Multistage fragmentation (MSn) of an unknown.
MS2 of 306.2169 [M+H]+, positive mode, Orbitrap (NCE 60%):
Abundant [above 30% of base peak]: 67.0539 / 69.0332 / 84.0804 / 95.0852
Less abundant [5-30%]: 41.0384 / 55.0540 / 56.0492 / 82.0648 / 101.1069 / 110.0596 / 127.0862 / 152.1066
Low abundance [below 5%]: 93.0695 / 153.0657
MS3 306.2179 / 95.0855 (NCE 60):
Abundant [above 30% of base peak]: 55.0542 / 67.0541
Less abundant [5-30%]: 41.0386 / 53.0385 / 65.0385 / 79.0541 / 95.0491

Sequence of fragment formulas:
C17H28N3O2+, minus C10H17N3O2 gives C7H11+
Question: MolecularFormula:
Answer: C17H27N3O2
Question: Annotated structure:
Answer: O=C(NCC1=CCCCC1)NC1CCN(C(=O)C2CC2)CC1
